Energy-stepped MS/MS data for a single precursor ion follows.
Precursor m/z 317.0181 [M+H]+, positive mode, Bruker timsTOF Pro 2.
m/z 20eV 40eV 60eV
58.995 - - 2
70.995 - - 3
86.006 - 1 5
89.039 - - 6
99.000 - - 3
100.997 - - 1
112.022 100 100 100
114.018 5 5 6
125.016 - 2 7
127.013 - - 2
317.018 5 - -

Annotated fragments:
112.022 C5H6NS+
Molecular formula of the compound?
C12H13ClN2O2S2
Name:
2-chloro-6-methyl-N-[(1S)-1-(1,3-thiazol-2-yl)ethyl]benzene-1-sulfonamide
Assigned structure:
c1(C(C)NS(=O)(=O)c2c(C)cccc2Cl)nccs1
